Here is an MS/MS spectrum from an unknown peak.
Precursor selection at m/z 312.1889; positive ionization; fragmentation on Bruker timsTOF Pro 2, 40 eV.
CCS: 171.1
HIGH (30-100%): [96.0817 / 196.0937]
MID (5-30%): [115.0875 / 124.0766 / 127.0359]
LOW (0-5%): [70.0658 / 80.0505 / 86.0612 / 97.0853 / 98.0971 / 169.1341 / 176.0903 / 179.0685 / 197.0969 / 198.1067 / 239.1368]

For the [M+H]+ case the neutral comes to 312.1889 - 1.0073 = 311.1816 Da.
Mass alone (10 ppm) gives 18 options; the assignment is C16H23F2N3O, error +2.3 ppm, RDBE 6.
Main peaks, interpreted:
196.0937 C11H12F2N+, loss of C5H12N2O
169.1341 C9H17N2O+, loss of C7H7F2N
127.0359 C7H5F2+, loss of C9H19N3O
124.0766 C7H10NO+, loss of C9H14F2N2
115.0875 C5H11N2O+, loss of C11H13F2N
98.0971 C6H12N+, loss of C10H12F2N2O
96.0817 C6H10N+, loss of C10H14F2N2O
Fragment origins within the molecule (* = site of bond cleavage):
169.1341 *C1CCN(CC(=O)N(C)C)CC1
127.0359 *Cc1cc(F)ccc1F
124.0766 *C(=O)CN1CCC(*)CC1
98.0971 *CN1CCC(*)CC1
Result: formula C16H23F2N3O, SMILES CN(C)C(=O)CN1CCC(NCc2cc(F)ccc2F)CC1
